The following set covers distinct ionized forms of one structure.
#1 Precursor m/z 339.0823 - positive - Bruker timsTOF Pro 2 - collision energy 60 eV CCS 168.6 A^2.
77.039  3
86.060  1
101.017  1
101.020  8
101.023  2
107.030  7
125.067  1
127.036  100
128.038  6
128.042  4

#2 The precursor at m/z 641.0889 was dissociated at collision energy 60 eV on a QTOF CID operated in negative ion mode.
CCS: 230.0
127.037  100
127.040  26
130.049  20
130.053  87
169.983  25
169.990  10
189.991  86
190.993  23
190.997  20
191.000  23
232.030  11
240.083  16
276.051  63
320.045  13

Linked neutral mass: 321.0485 from 339.0823 as [M+NH4]+, 321.0481 from 641.0889 as [2M-H]-
Formula	C12H13F2NO5S
Fragments	from the [2M-H]- precursor, 127.037 C7H5F2-
Smiles	N1(S(=O)(=O)Cc2cccc(F)c2F)CCOCC1C(=O)O
